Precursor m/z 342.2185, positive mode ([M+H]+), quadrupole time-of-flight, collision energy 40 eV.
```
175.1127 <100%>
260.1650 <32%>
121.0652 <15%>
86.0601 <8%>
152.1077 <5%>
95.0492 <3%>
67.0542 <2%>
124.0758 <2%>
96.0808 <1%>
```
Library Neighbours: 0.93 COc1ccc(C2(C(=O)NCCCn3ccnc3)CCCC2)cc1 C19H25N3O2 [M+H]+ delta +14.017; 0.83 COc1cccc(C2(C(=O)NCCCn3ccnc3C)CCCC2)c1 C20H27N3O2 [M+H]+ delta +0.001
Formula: C20H27N3O2
Fragments: 260.1650 C16H22NO2+; 175.1127 C12H15O+; 152.1077 C9H14NO+; 121.0652 C8H9O+; 86.0601 C4H8NO+
Rdbe: 9
Smiles: COc1ccc(C2(C(=O)NCCCn3ccnc3C)CCCC2)cc1
